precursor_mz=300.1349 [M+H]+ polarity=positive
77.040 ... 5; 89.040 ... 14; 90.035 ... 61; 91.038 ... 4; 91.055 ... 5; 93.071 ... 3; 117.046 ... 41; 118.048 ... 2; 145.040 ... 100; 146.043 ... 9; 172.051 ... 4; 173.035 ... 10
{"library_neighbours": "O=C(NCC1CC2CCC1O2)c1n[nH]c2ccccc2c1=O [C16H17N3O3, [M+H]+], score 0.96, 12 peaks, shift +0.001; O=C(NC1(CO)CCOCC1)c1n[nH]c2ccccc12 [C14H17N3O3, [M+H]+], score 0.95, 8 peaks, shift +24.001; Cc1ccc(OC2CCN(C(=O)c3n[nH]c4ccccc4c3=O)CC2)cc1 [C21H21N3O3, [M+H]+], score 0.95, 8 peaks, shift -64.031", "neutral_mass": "299.1270", "candidate_formulas": "C9H17N9OS (-0.2 ppm), C9H23ClN5O2P (-0.6 ppm), C16H17N3O3 (+2.1 ppm), C13H21ClF3NO (+4.2 ppm), C10H18N7O2P (+5.6 ppm); 31 CHNOPSFCl formulas within 10 ppm", "formula": "C16H17N3O3", "smiles": "O=C(NC1CC2CC(O)C1C2)c1n[nH]c2ccccc2c1=O", "instrument": "Bruker timsTOF Pro 2", "collision_energy": "60 eV", "ccs": "245.0"}
